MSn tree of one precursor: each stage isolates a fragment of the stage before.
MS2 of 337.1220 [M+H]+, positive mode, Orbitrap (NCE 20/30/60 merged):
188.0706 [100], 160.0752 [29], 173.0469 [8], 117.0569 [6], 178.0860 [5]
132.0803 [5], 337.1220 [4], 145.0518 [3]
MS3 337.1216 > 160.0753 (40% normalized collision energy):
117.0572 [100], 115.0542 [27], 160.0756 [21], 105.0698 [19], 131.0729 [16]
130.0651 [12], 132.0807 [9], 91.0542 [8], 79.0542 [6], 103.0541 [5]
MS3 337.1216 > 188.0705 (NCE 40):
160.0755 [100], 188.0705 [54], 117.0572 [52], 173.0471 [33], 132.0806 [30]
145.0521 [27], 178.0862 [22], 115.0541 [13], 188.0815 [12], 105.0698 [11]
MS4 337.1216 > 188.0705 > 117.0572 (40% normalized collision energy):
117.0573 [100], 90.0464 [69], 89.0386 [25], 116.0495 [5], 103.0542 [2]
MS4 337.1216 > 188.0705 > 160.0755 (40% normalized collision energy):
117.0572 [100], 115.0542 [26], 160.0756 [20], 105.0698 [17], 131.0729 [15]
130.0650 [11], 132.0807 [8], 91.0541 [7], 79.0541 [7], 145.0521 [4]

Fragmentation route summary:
C16H21N2O4S+ -(C6H11NO3S)-> C10H10NO+
C16H21N2O4S+ -(C5H11NO2S)-> C11H10NO2+ -(C3H3O2)-> C8H7N+
C16H21N2O4S+ -(C5H11NO2S)-> C11H10NO2+ -(CO)-> C10H10NO+
State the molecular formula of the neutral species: C16H20N2O4S
Best-matching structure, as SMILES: CC1(C)C(=O)Nc2ccc(C(=O)N3CCC(S(C)(=O)=O)C3)cc21
What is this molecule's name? 5-(3-methanesulfonylpyrrolidine-1-carbonyl)-3,3-dimethyl-2,3-dihydro-1H-indol-2-one
